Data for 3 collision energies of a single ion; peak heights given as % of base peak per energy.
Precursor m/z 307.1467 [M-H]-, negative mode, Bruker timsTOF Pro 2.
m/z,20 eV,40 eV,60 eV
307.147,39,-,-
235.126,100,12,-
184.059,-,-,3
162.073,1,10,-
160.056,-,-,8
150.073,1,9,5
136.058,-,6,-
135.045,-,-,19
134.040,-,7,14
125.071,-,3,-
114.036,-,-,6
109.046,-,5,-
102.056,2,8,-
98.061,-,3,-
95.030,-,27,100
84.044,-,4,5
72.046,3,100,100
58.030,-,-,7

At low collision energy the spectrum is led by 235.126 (C13H16FN2O-); at high energy, 95.030 (C6H4F-) takes over.
Peak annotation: 235.126 C13H16FN2O-; 162.073 C10H9FN-; 135.045 C8H7O2-; 134.040 C8H5FN-; 95.030 C6H4F-; 72.046 C3H6NO-
Anyone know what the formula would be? C16H21FN2O3
Deduced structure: CN(CCC(=O)O)C(=O)C1CCCN1Cc1ccc(F)cc1
